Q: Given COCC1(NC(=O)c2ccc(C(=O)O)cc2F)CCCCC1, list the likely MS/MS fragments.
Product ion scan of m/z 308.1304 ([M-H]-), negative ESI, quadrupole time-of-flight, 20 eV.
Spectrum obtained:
117.022 26 C7H3NO-
244.134 31 C15H18NO2-
264.141 100 C15H19FNO2-
308.130 67 C16H19FNO4-
CCS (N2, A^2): 182.7
